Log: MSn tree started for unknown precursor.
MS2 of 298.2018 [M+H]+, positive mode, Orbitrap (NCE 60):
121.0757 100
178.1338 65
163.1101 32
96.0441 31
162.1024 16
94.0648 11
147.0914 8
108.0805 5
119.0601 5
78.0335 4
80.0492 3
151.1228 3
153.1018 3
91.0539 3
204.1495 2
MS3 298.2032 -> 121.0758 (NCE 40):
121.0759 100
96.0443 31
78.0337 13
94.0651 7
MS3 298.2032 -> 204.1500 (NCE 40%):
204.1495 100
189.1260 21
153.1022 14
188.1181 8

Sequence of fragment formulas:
C17H24N5+ -(C10H15N3)-> C7H9N2+
C17H24N5+ -(C5H6N2)-> C12H18N3+
What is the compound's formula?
C17H23N5
Can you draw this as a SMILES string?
CCc1cc(CC)nc(N2CCN(c3ccccn3)CC2)n1
